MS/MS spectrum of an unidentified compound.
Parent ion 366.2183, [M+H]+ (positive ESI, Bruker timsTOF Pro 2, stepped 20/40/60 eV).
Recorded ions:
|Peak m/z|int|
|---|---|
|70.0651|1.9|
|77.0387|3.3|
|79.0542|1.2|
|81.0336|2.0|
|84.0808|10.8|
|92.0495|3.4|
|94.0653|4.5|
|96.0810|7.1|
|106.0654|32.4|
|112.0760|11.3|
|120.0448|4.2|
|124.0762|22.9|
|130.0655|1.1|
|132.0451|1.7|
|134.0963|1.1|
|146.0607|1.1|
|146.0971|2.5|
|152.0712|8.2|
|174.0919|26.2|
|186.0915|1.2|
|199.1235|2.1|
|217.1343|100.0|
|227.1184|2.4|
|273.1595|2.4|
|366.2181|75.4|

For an [M+H]+ ion, the uncharged species has mass 366.2183 - 1.0073 = 365.2110 Da.
Against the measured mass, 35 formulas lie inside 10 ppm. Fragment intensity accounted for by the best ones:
C19H28FN3O3 -1.2 ppm, 98%
C22H27N3O2 +1.9 ppm, 99%
C19H31N3O2S -7.3 ppm, 98%
Candidate C22H27N3O2 preferred (+1.9 ppm, RDBE 11); candidates such as C19H28FN3O3 achieve the same coverage only with more heteroatom kinds.
Reading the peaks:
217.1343 C13H17N2O+, loss of C9H11NO
174.0919 C11H12NO+, loss of C11H16N2O
152.0712 C8H10NO2+, loss of C14H18N2
124.0762 C7H10NO+, loss of C15H18N2O
112.0760 C6H10NO+, loss of C16H18N2O
106.0654 C7H8N+, loss of C15H20N2O2
96.0810 C6H10N+, loss of C16H18N2O2
94.0653 C6H8N+, loss of C16H20N2O2
84.0808 C5H10N+, loss of C17H18N2O2; tetrahydropyridinium (piperidine type)
Substructure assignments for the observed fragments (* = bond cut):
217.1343 *CN1CCCC(C(=O)Nc2ccccc2)C1
152.0712 *C(=O)CN1CCCC(C(*)=O)C1
112.0760 *C(=O)C1CCCN(*)C1
106.0654 *CN(*)c1ccccc1
Correct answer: CCN(C(=O)CN1CCCC(C(=O)Nc2ccccc2)C1)c1ccccc1 with formula C22H27N3O2
